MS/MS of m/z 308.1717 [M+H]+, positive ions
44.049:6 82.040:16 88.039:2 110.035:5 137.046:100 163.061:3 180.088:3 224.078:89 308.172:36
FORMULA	C14H21N5O3
GROUPS	carbamate
SMILES	CC(C)CC(C)OC(=O)NC(C)c1nnc2c(=O)[nH]ccn12
INSTRUMENT	Orbitrap ID-X
COLLISION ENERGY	stepped or merged NCE 20/30/60
